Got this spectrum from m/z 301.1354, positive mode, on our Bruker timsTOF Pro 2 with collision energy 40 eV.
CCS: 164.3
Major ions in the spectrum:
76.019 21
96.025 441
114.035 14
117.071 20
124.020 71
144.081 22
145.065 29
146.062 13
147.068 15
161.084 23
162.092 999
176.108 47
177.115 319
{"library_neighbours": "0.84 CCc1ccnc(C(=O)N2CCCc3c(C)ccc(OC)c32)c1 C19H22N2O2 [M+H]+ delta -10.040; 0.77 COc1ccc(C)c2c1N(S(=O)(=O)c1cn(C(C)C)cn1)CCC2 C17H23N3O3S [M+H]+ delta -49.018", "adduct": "[M+H]+", "neutral_mass": "300.1274", "formula": "C17H17FN2O2", "smiles": "COc1ccc(C)c2c1N(C(=O)c1ccc(F)cn1)CCC2"}
